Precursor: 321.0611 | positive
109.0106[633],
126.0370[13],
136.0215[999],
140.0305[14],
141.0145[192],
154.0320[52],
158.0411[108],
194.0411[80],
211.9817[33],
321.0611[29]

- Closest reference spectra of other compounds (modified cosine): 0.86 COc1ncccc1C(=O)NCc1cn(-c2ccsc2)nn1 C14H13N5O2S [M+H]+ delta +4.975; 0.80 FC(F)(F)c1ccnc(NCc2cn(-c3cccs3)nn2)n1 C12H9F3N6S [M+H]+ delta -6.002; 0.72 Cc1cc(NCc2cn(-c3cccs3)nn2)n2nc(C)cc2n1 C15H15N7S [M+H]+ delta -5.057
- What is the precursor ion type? [M+H]+
- Candidate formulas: C14H10F2N4OS (-1.6 ppm), C17H9FN4S (+2.0 ppm), C9H10F6N4S (+2.5 ppm); 42 CHNOPSFCl formulas within 5 ppm
- What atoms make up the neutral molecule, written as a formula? C14H10F2N4OS
- Determine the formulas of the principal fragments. 158.0411 C7H6F2NO+; 141.0145 C7H3F2O+
- Does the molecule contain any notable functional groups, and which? amide, benzene ring, thiophene, aryl fluoride
- Structure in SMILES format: O=C(NCc1cn(-c2ccsc2)nn1)c1c(F)cccc1F
- Instrument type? Orbitrap ID-X
- CE: 30% (normalized)
